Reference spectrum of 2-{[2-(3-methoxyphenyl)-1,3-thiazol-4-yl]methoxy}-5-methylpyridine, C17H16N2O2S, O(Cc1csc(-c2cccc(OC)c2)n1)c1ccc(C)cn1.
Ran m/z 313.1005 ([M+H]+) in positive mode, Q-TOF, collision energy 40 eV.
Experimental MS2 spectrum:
1) 70.996, 49%
2) 134.061, 67%
3) 160.077, 5%
4) 163.022, 2%
5) 177.037, 3%
6) 189.025, 3%
7) 204.049, 100%
8) 206.046, 7%
CCS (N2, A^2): 172.4
